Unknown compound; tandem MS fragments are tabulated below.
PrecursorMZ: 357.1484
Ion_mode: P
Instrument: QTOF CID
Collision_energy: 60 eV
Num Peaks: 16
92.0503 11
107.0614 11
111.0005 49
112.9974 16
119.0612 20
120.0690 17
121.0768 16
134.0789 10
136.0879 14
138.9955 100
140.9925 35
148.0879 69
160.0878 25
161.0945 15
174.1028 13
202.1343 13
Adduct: [M+H]+
Formula: C19H21ClN4O
Rdbe: 11
Groups: amide; aniline nitrogen; benzene ring; pyrrolidine; pyrimidine; aryl chloride
Smiles: O=C(NCC1CCCN1c1ncnc2c1CCC2)c1ccccc1Cl
